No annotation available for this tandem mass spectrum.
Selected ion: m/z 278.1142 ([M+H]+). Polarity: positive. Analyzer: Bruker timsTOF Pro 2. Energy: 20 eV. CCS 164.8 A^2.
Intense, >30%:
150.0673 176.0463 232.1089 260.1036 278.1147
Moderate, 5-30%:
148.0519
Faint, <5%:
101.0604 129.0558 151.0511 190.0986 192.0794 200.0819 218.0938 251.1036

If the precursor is [M+H]+, then M = 278.1142 - 1.0073 = 277.1069 Da.
Candidates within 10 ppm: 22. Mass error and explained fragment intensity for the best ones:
C13H15N3O4 +2.4 ppm, 100%
C11H20NO5P -3.6 ppm, 100%
C12H20ClNO4 -4.2 ppm, 100%
C9H19F3NO3P +5.3 ppm, 98%
C11H12FN7O -6.5 ppm, 100%
Candidate C13H15N3O4 preferred (+2.4 ppm, RDBE 8); candidates such as C11H20NO5P achieve the same coverage only with more heteroatom kinds.
Fragment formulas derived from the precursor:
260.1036 C13H14N3O3+, loss of water (H2O)
232.1089 C12H14N3O2+, loss of formic acid (or H2O + CO) (CH2O2)
190.0986 C10H12N3O+, loss of C3H4O3
176.0463 C8H6N3O2+, loss of C5H10O2
150.0673 C7H8N3O+, loss of C6H8O3
148.0519 C7H6N3O+, loss of C6H10O3
101.0604 C5H9O2+, loss of C8H7N3O2
Fragment-to-structure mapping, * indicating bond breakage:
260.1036 *C(=O)CC(C)CC(=O)Nc1cnc2onc(C)c2c1
232.1089 *CC(C)CC(=O)Nc1cnc2onc(C)c2c1
176.0463 *C(=O)Nc1cnc2onc(C)c2c1
150.0673 *Nc1cnc2onc(C)c2c1
Best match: Cc1noc2ncc(NC(=O)CC(C)CC(=O)O)cc12 [C13H15N3O4]
